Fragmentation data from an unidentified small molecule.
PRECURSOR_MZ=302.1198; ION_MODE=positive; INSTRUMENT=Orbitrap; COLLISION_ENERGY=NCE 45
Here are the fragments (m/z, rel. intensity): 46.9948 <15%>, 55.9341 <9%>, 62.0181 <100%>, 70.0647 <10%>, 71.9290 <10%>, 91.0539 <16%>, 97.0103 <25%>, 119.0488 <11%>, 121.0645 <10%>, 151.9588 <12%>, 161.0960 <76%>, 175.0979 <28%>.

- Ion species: [M+H]+
- Can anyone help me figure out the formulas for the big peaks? 175.0979 C11H13NO+, 161.0960 C11H13O+, 97.0103 C5H5S+
- Any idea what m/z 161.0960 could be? C11H13O+
- Neutral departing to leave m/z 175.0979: C6H7OS
- Any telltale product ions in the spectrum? 91.0539 = benzyl/tropylium; 70.0647 = pyrrolinium (proline/pyrrolidine immonium)
- Best-fit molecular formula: C17H19NO2S
- Ring/double-bond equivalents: 9
- Molecular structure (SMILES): s1cccc1CC(=O)N1CCC(c2ccc(OC)cc2)C1
